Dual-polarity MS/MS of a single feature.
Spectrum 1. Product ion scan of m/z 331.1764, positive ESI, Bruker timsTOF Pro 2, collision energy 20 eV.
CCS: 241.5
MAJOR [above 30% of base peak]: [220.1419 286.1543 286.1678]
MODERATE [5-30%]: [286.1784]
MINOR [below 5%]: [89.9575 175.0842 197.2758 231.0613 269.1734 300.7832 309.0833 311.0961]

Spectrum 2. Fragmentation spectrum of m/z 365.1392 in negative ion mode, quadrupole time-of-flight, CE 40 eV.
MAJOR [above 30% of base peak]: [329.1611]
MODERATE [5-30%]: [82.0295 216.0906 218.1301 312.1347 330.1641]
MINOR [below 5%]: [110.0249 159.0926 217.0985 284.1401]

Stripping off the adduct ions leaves 330.1691 from 331.1764 as [M+H]+; 330.1698 from 365.1392 as [M+Cl]-.
- Which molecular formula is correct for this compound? C17H22N4O3
- Exercise: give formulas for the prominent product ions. from the [M+Cl]- precursor, 329.1611 C17H21N4O3-, 312.1347 C17H18N3O3-, 218.1301 C12H16N3O-, 110.0249 C5H4NO2-, 82.0295 C4H4NO-
- Annotated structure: C1CC(=O)NC1C(=O)Nc1cccc(CN2CCCC2C(N)=O)c1
- Record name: 1-({3-[(2R)-5-oxopyrrolidine-2-amido]phenyl}methyl)pyrrolidine-2-carboxamide
